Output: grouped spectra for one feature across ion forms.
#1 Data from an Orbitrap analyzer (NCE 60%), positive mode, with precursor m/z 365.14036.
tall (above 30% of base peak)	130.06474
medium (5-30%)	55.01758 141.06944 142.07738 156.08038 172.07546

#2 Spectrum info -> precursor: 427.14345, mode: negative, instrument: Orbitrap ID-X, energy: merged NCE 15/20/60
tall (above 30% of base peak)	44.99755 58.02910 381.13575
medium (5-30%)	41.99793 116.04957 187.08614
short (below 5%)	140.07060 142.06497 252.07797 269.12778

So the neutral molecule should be 382.1436 from 365.14036 as [M+H-H2O]+; 382.1452 from 427.14345 as [M+HCOO]-.
Determine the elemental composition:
C22H23ClN2O2
Fragmentation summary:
from the [M+HCOO]- precursor, 381.13575 C22H22ClN2O2-; 41.99793 CNO-
Best-matching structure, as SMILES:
O=C(CCc1c[nH]c2ccccc12)N1CCC(O)(c2ccc(Cl)cc2)CC1
